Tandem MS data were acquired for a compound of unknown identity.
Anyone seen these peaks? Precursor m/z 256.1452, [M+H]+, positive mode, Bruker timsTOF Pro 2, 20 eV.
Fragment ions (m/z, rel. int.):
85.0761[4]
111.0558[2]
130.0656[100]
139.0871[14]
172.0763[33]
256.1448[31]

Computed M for [M+H]+: 256.1452 - 1.0073 = 255.1379
Note: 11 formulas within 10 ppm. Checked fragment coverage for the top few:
C7H19ClFN7 +1.9 ppm, 24%
C15H17N3O +3.0 ppm, 100%
C8H14FN9 +9.0 ppm, 68%
Result: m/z 172.0763 explained (C11H10NO+, C15H17N3O); not explained (C8H14FN9).
Top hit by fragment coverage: C15H17N3O [+3.0 ppm, RDBE 9]
Diagnostic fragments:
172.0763 C11H10NO+, loss of C4H8N2
139.0871 C7H11N2O+, loss of C8H7N
130.0656 C9H8N+, loss of C6H10N2O
85.0761 C4H9N2+, loss of C11H9NO
What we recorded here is N-(2-cyanoethyl)-3-(1H-indol-1-yl)-N-methylpropanamide, with formula C15H17N3O and SMILES CN(CCC#N)C(=O)CCn1ccc2ccccc21.
